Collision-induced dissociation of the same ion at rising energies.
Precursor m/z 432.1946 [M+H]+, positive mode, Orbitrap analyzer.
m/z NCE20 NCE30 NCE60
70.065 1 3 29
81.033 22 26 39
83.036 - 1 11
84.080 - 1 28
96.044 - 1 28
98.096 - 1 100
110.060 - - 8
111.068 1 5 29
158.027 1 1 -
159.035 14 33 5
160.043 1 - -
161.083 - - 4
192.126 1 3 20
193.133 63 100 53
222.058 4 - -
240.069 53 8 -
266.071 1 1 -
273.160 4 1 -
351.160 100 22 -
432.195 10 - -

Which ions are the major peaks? 240.069 C11H14NO3S+; 193.133 C11H17N2O+; 192.126 C11H16N2O+; 159.035 C6H9NO2S+; 111.068 C6H9NO+; 98.096 C6H12N+; 96.044 C5H6NO+; 84.080 C5H10N+
Formula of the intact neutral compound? C22H29N3O4S
Structure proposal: O=C(C[S+]([O-])Cc1ccco1)NCC=CCOc1cc(CN2CCCCC2)ccn1
Which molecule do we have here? lafutidine
